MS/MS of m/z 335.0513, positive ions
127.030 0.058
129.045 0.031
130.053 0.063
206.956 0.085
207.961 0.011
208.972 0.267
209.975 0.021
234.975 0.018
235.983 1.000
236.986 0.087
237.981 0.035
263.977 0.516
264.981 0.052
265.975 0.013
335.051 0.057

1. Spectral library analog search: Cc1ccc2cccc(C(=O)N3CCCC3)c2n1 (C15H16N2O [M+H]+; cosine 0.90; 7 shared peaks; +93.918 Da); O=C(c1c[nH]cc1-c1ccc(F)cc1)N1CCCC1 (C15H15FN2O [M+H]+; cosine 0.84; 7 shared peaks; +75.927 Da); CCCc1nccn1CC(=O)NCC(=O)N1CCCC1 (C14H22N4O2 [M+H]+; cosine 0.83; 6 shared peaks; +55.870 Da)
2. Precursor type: [M+H]+
3. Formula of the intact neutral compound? C14H15BrN4O
4. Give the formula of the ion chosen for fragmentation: C14H16BrN4O+
5. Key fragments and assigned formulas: 263.977 C10H7BrN3O+, 235.983 C9H7BrN3+, 208.972 C8H6BrN2+, 206.956 C8H4BrN2+, 130.053 C8H6N2+
6. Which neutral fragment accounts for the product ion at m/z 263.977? C4H9N
7. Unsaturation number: 9
8. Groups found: amide, pyridine, aryl bromide
9. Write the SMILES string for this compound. C(NC(=O)CNc1ncc(Br)c2cccnc12)C1CC1
10. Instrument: Bruker timsTOF Pro 2
11. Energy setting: 20/40/60 eV combined
12. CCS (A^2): 169.7
